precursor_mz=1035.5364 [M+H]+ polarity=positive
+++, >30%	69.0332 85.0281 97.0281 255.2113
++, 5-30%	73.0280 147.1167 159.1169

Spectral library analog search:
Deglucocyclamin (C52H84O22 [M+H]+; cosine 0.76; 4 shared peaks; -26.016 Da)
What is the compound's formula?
C50H82O22
Proposed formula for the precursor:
C50H83O22+
Product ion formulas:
255.2113 C19H27+; 97.0281 C5H5O2+; 85.0281 C4H5O2+; 73.0280 C3H5O2+; 69.0332 C4H5O+
Class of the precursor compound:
Steroids and steroid derivatives / Steroidal glycosides
Natural-product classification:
Terpenoids > Steroids
Notes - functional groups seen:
alcohol, glycoside, steroid-type tetracycle
Proposed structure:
CC1CCC2(OC1)OC1CC3C4CCC5CC(OC6OC(CO)C(OC7OC(COC8OCC(O)C(O)C8O)C(OC8OC(CO)C(O)C(O)C8O)C(O)C7O)C(O)C6O)CCC5(C)C4CCC3(C)C1C2C
Which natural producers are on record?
Asparagus filicinus
Which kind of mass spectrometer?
Orbitrap ID-X
Collision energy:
NCE 60%
